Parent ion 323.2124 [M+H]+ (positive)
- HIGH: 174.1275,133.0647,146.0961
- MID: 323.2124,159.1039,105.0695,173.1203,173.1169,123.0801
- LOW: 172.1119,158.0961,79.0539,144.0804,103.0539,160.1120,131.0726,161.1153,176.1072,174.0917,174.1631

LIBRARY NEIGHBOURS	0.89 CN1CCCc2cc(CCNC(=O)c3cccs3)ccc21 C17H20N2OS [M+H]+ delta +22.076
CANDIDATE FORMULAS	C13H28ClFN6 (+1.0 ppm), C21H26N2O (+1.9 ppm), C11H24F2N8O (+3.1 ppm); 8 CHNOPSFCl formulas within 5 ppm
FORMULA	C21H26N2O
FRAGMENTS	174.1275 C12H16N+; 173.1203 C12H15N+; 172.1119 C12H14N+; 159.1039 C11H13N+; 158.0961 C11H12N+; 146.0961 C10H12N+; 133.0647 C9H9O+; 105.0695 C8H9+
GROUPS	amide, aniline nitrogen, benzene ring
SMILES	Cc1ccc(C(=O)NCCc2ccc3c(c2)CCCN3C)cc1C
INSTRUMENT	Orbitrap ID-X
COLLISION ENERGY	merged NCE 20/30/60
